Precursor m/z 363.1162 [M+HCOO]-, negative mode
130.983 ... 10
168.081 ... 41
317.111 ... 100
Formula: C20H18N2S
Precursor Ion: C21H19N2O2S-
Fragments: 317.111 C20H17N2S-, 168.081 C12H10N-, 130.983 C7HNS-
Rdbe: 13
Groups: aniline nitrogen, benzene ring
Smiles: S=C(NCc1ccccc1)Nc1ccc(-c2ccccc2)cc1
Instrument: Orbitrap ID-X
Collision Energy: NCE 15/20/60 merged
